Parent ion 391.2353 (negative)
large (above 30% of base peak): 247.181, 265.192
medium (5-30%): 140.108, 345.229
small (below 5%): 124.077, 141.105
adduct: [M+HCOO]-
neutral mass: 346.2369
candidate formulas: C19H30N4O2 (+0.6 ppm), C18H35ClN2O2 (-4.6 ppm), C12H27FN10O (+5.1 ppm), C16H34N4O2S (-9.1 ppm), C14H28F2N8 (-9.8 ppm); 16 CHNOPSFCl formulas within 10 ppm
formula: C19H30N4O2
groups: amide, imidazole
smiles: O=C(CC1CCCCC1)NC1CCC(C(=O)NCc2ncc[nH]2)CC1
instrument: Bruker timsTOF Pro 2
collision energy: 40 eV
ccs: 210.3
